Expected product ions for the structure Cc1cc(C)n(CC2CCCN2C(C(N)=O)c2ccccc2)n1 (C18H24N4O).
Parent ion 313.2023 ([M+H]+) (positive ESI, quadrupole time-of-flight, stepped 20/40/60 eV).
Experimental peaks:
above 30% of base peak at m/z 84.0811 [C5H10N+], 106.0655 [C7H8N+], 172.1125 [C12H14N+], 217.1343 [C13H17N2O+], 313.2030 [C18H25N4O+].
5-30% at m/z 79.0546 [C6H7+], 112.0761 [C6H10NO+], 134.0604 [C8H8NO+].
Collision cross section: 170.8
